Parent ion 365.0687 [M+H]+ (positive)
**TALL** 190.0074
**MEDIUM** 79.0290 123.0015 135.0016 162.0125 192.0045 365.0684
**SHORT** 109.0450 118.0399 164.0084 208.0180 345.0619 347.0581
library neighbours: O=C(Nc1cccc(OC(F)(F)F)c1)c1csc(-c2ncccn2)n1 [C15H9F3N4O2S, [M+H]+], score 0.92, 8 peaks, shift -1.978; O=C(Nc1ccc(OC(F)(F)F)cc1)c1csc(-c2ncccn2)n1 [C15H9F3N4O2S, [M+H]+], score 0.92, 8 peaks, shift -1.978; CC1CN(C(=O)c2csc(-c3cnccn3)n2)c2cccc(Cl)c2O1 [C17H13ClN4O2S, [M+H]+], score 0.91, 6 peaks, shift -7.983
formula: C16H11F3N4OS
fragments: 190.0074 C8H4N3OS+; 162.0125 C7H4N3S+; 79.0290 C4H3N2+
name: N-[4-methyl-3-(trifluoromethyl)phenyl]-2-(pyrazin-2-yl)-1,3-thiazole-4-carboxamide
smiles: c1cncc(-c2nc(C(=O)Nc3ccc(C)c(C(F)(F)F)c3)cs2)n1
instrument: Bruker timsTOF Pro 2
collision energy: 20/40/60 eV combined
ccs: 182.5
